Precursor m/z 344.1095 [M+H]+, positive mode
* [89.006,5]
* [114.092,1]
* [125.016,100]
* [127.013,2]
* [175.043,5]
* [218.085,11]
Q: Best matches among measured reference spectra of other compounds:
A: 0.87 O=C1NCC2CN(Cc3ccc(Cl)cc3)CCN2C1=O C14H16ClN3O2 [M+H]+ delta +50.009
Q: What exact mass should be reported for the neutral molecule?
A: 343.1009
Q: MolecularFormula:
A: C16H22ClNO3S
Q: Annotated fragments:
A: 218.085 C9H16NO3S+; 175.043 C7H11O3S+; 125.016 C7H6Cl+; 89.006 C3H5OS+
Q: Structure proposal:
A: CCN(Cc1cccc(Cl)c1)C(=O)C(C)(C)S(=O)(=O)C1CC1
Q: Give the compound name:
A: N-[(3-chlorophenyl)methyl]-2-(cyclopropanesulfonyl)-N-ethyl-2-methylpropanamide
Q: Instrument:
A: Bruker timsTOF Pro 2
Q: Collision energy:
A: 20 eV
